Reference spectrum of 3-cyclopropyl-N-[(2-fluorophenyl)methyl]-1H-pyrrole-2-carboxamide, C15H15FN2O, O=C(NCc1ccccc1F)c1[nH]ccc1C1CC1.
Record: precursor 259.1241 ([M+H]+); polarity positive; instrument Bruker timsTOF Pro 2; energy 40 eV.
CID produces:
Dominant (> 30 %):
109.046 [C7H6F+]
Intermediate (5–30 %):
83.030, 106.066
Minor (≤ 5 %):
77.039, 79.055, 80.050
